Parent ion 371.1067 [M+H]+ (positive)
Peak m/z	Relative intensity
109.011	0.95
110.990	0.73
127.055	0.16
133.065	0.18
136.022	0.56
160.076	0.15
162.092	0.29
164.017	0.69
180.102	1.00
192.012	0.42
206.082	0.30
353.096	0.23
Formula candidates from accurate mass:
C11H17ClF6N4O (-0.2 ppm), C11H18Cl2F2N8 (-1.4 ppm), C19H18N2O4S (+1.9 ppm), C13H23ClN2O6S (+7.8 ppm), C19H15FN2O5 (+7.9 ppm); 138 CHNOPSFCl formulas within 10 ppm
Formula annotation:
C19H18N2O4S
Peak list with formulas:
180.102 C10H14NO2+; 164.017 C8H6NOS+; 136.022 C7H6NS+
What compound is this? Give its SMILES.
O=C(Cc1coc(-c2cccs2)n1)N1CCOC(c2cccc(O)c2)C1
Instrument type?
Bruker timsTOF Pro 2
Collision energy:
40 eV
CCS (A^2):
191.3
